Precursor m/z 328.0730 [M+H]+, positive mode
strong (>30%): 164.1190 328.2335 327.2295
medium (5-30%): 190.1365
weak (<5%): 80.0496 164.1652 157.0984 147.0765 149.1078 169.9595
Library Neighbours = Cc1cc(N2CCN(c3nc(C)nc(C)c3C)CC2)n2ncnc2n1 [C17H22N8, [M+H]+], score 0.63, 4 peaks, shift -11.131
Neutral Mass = 327.0654
Formula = C13H15Cl2N5O
Rdbe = 8
Smiles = n1c(C(=O)N(C)c2c(Cl)cccc2Cl)nnn1C(C)(C)C
Name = 2-tert-butyl-N-(2,6-dichlorophenyl)-N-methyl-2H-1,2,3,4-tetrazole-5-carboxamide
Instrument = Bruker timsTOF Pro 2
Collision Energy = 20/40/60 eV combined
Ccs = 184.5
